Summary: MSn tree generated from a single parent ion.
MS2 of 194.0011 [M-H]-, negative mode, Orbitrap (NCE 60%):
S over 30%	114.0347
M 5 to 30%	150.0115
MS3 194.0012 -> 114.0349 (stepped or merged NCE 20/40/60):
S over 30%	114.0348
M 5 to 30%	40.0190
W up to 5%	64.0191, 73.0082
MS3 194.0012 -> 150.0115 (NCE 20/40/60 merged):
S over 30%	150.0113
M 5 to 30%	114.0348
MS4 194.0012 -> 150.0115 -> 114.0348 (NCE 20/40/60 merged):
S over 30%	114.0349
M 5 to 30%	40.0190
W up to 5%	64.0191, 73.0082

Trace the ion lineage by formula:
C9H5ClNO2- -(CHClO2)-> C8H4N-
C9H5ClNO2- -(CO2)-> C8H5ClN- -(ClH)-> C8H4N-
FORMULA	C9H6ClNO2
SMILES	O=C(O)c1cc2cc(Cl)ccc2[nH]1
NAME	5-Chloroindole-2-carboxylic acid
